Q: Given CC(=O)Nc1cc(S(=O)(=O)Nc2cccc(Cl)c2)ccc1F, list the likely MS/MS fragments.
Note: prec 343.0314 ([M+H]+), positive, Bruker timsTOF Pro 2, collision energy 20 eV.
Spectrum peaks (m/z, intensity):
# Strong (above 30% of base peak)
152.0513 [C8H7FNO+], 127.0188, 216.0133 [C8H7FNO3S+]
# Medium (5-30%)
174.0028 [C6H5FNO2S+], 142.0054, 143.0133, 110.0401 [C6H5FN+], 343.0301 [C14H13ClFN2O3S+]
Ion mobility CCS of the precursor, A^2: 176.7
